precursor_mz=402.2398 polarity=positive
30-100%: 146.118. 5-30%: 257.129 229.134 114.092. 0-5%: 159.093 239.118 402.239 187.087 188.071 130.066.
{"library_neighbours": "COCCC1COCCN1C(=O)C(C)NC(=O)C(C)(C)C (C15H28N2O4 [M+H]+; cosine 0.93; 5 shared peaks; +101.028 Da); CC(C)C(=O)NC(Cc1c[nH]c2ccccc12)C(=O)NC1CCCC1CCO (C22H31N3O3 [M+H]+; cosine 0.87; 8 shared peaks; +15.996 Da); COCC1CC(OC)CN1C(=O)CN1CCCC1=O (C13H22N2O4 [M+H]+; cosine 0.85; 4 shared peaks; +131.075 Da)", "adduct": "[M+H]+", "candidate_formulas": "C22H31N3O4 (+2.7 ppm), C16H33F2N3O6 (-3.0 ppm), C16H36FN3O5S (-8.6 ppm); 59 CHNOPSFCl formulas within 10 ppm", "formula": "C22H31N3O4", "smiles": "COC1(CO)CCN(C(=O)C(Cc2c[nH]c3ccccc23)NC(=O)C(C)C)CC1", "instrument": "Bruker timsTOF Pro 2", "collision_energy": "20 eV", "ccs": "195.7"}
